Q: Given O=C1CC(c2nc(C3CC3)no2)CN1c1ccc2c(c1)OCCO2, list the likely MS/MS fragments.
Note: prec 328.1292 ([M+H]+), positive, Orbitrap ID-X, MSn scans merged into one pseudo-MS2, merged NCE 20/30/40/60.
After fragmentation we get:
79.0178 13 C5H3O+
80.0494 14 C5H6N+
108.0443 15 C6H6NO+
136.0518 21 C8H8O2+
160.0392 21 C9H6NO2+
164.0705 100 C9H10NO2+
177.0421 13 C9H7NO3+
188.0705 14 C11H10NO2+
216.0655 73 C12H10NO3+
218.0813 30 C12H12NO3+
244.0605 34
328.1288 58 C17H18N3O4+
